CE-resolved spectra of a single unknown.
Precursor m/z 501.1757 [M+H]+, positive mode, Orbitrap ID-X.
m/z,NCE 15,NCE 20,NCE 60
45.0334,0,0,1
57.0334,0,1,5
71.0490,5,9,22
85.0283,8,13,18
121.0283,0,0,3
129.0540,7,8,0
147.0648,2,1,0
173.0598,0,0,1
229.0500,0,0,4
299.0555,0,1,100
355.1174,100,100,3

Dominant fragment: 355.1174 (C20H19O6+) at low energy, 299.0555 (C16H11O6+) at high energy.
{"fragments": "355.1174 C20H19O6+; 299.0555 C16H11O6+; 85.0283 C4H5O2+; 71.0490 C4H7O+", "formula": "C26H28O10", "np_class": "Shikimates and Phenylpropanoids; Flavonoids; Flavonols", "smiles": "CC(C)=CCc1c(O)cc(O)c2c(=O)c(OC3OC(C)C(O)C(O)C3O)c(-c3ccc(O)cc3)oc12", "name": "Baohuoside II", "reported_from": "Epimedium sagittatum, Epimedium wushanense, Epimedium pubescens and 4 more"}
